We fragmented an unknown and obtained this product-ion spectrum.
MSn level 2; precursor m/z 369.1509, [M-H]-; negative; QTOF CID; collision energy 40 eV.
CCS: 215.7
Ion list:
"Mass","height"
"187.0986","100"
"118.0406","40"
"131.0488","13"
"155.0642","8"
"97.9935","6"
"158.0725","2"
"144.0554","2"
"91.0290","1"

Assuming [M-H]-, what neutral mass results? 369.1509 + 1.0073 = 370.1582 Da.
Taking C18H22N6OS from the 84 candidates at 10 ppm (+1.6 ppm error, RDBE 11).
Observed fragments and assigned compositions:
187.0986 C10H11N4-, loss of C8H10N2OS
155.0642 C7H11N2S-, loss of C11H10N4O
118.0406 C6H4N3-, loss of C12H17N3OS
97.9935 C3H2N2S-, loss of C15H19N4O
ID: CC(C)(C)c1cnc(NC(=O)N2CCN(c3ccc(C#N)cn3)CC2)s1  FORMULA: C18H22N6OS
